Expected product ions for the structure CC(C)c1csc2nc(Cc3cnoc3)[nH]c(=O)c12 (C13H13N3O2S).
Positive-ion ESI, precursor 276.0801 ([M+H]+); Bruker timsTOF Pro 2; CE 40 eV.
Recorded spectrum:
strong (>30%): 203.028 232.055 180.043 150.037 193.043 205.038 221.076
